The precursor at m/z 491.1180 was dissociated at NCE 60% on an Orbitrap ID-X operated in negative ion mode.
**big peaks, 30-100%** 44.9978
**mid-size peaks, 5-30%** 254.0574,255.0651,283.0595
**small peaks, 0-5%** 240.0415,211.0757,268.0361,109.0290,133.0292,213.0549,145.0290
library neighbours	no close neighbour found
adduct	[M+HCOO]-
formula	C22H22O10
fragments	283.0595 C16H11O5-; 268.0361 C15H8O5-; 255.0651 C15H11O4-; 254.0574 C15H10O4-; 240.0415 C14H8O4-; 211.0757 C14H11O2-; 44.9978 CHO2-
groups	alcohol; glycoside; benzene ring
smiles	OCC1OC(Oc2ccc3c(c2)OCC2c4cc5c(cc4OC32)OCO5)C(O)C(O)C1O
name	Trifolirhizin
main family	Fabaceae
